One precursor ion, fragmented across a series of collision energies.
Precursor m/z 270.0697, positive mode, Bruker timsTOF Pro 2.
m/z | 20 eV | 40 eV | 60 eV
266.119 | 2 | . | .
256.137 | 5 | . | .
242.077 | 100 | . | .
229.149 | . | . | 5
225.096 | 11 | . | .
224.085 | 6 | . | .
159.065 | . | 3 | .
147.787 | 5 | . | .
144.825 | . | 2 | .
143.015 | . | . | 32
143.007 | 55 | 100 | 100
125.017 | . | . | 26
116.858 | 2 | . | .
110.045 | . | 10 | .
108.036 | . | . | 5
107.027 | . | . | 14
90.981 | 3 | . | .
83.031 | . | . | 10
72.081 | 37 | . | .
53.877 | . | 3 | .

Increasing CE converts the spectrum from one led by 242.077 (C12H14ClFNO+) to one led by 143.007 (C7H5ClF+).
1. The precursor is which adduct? [M+H-H2O]+
2. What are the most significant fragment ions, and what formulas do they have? 242.077 C12H14ClFNO+, 143.007 C7H5ClF+, 72.081 C4H10N+
3. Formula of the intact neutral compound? C13H15ClFNO3
4. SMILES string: CC(C)(CNC(=O)Cc1c(F)cccc1Cl)C(=O)O
